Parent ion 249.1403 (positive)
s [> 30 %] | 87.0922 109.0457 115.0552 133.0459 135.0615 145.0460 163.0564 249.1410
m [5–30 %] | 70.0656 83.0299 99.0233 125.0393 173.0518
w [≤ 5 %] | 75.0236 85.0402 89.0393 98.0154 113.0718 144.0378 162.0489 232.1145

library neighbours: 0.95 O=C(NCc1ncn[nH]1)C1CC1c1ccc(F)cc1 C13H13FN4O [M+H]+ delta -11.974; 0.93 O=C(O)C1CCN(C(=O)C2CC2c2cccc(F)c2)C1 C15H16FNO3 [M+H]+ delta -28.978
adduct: [M+H]+
formula: C14H17FN2O
diagnostic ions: 109.0457 = fluorobenzyl, 70.0656 = pyrrolinium (proline/pyrrolidine immonium)
groups: amide; primary amine; benzene ring; pyrrolidine; aryl fluoride
smiles: NC1CCN(C(=O)C2CC2c2cccc(F)c2)C1
instrument: Bruker timsTOF Pro 2
collision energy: 20/40/60 eV combined
ccs: 159.8
